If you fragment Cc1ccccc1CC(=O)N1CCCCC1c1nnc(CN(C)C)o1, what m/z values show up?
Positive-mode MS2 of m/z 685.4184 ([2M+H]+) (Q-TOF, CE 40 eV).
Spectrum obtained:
| m/z | rel. int. | ion |
|---|---|---|
| 84.0818 | 20 | C5H10N+ |
| 108.0706 | 3 |  |
| 128.0808 | 11 | C5H10N3O+ |
| 166.1000 | 3 |  |
| 211.1572 | 20 | C10H19N4O+ |
| 216.1406 | 6 |  |
| 298.1540 | 11 | C17H20N3O2+ |
| 343.2122 | 100 | C19H27N4O2+ |
Ion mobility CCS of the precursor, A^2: 249.9
